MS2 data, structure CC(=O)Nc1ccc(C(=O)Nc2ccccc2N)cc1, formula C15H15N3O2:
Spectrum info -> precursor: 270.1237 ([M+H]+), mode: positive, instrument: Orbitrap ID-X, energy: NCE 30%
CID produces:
162.055	100	C9H8NO2+
120.044	36	C7H6NO+
121.028	13
